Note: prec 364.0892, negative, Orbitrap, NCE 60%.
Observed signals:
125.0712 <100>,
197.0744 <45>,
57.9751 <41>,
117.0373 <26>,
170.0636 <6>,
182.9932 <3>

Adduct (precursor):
[M-H]-
What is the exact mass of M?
365.0965
Formula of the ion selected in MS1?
C17H19ClN3O2S-
Composition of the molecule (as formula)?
C17H20ClN3O2S
Structural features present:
amide; benzene ring; thiazole; aryl chloride
Tentative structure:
Cc1ccc(NC(=O)Cc2csc(NC(=O)C(C)(C)C)n2)cc1Cl
